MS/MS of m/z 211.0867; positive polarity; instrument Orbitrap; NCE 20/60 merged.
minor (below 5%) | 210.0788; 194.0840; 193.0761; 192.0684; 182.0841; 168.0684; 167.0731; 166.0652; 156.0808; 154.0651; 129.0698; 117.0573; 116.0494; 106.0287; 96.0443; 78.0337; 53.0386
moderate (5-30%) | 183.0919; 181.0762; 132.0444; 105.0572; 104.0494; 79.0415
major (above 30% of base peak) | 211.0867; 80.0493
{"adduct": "[M+H]+", "candidate_formulas": "C13H10N2O (+0.5 ppm), C5H12ClFN6 (-0.8 ppm), C5H14N4O3S (+3.6 ppm), C10H11FN2O2 (-4.9 ppm)", "formula": "C13H10N2O", "precursor_ion": "C13H11N2O+", "class": "Organooxygen compounds / Carbonyl compounds", "groups": "ketone, pyridine", "smiles": "c1cc(C(=O)C=Cc2cccnc2)ccn1"}
